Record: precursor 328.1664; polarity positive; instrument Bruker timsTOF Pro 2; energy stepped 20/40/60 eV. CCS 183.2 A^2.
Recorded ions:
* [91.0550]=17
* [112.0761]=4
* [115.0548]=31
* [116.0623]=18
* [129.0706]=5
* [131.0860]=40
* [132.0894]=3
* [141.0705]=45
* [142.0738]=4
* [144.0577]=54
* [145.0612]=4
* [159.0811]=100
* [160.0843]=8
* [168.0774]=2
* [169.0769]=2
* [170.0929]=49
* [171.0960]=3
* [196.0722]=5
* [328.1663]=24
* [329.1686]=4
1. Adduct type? [M+H]+
2. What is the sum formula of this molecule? C18H21N3O3
3. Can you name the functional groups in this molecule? amide, benzene ring, piperidine
4. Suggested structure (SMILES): Cc1cccc(C2CC2C(=O)N2CCC(c3n[nH]c(=O)o3)CC2)c1
5. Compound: rac-5-{1-[(1R,2R)-2-(3-methylphenyl)cyclopropanecarbonyl]piperidin-4-yl}-2,3-dihydro-1,3,4-oxadiazol-2-one
